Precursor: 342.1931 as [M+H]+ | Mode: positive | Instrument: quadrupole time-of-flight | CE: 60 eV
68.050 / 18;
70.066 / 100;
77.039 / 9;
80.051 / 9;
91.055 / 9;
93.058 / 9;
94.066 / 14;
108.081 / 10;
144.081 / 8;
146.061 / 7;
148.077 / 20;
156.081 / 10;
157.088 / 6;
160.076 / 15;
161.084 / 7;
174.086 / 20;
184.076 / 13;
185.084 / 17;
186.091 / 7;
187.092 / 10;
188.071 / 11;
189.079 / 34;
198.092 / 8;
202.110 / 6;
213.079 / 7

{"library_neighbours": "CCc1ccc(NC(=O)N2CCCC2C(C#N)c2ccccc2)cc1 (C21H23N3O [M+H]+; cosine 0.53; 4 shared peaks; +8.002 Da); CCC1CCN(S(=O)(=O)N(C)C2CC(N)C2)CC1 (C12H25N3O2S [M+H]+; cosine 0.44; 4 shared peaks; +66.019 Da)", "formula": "C18H23N5O2", "fragments": "189.079 C9H9N4O+, 185.084 C10H9N4+, 148.077 C9H10NO+, 70.066 C4H8N+, 68.050 C4H6N+", "smiles": "Cc1cc(C)c2c(c1)N(C(=O)c1nnn(C3CCNC3)c1C)CCO2"}
